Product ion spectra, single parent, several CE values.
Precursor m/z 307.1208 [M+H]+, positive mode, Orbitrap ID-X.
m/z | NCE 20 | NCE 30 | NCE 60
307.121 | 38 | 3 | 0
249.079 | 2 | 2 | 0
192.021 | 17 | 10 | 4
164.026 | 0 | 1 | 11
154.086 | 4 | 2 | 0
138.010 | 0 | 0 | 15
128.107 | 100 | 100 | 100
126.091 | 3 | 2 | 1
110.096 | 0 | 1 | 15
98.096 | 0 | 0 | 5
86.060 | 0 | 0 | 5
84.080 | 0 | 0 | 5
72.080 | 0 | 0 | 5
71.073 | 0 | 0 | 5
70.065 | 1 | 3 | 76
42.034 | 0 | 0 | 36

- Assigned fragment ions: 192.021 C10H7ClNO+; 164.026 C9H7ClN+; 128.107 C7H14NO+; 110.096 C7H12N+; 70.065 C4H8N+; 42.034 C2H4N+
- Formula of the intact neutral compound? C16H19ClN2O2
- Propose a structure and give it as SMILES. CC1CN(Cc2cc(-c3ccc(Cl)cc3)no2)C(C)CO1
